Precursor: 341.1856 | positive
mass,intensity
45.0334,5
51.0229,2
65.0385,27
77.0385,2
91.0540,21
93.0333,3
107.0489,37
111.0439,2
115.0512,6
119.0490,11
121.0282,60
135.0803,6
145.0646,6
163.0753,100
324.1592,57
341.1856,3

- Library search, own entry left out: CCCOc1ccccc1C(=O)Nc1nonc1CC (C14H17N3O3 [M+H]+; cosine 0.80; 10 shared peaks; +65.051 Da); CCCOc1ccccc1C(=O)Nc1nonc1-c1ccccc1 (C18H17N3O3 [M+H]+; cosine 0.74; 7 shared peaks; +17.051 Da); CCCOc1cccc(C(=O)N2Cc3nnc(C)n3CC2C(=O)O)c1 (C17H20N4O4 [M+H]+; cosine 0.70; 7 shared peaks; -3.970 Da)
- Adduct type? [M+H]+
- Which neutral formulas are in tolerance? C20H24N2O3 (-1.1 ppm), C15H25ClN6O (+1.4 ppm), C12H26ClFN6O2 (-1.9 ppm); 20 CHNOPSFCl formulas within 5 ppm
- MolecularFormula: C20H24N2O3
- Assign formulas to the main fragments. 324.1592 C20H22NO3+, 163.0753 C10H11O2+, 121.0282 C7H5O2+, 107.0489 C7H7O+, 65.0385 C5H5+
- What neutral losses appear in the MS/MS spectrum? H3N (ammonia) to 324.1592
- Which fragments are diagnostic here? 91.0540 = benzyl/tropylium, 77.0385 = phenyl
- Elucidated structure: NC(=O)CCN(Cc1ccccc1)C(=O)c1ccccc1OCCC
- Instrument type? Orbitrap ID-X, MSn scans merged into one pseudo-MS2
- Collision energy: NCE 15/20/40/60 merged
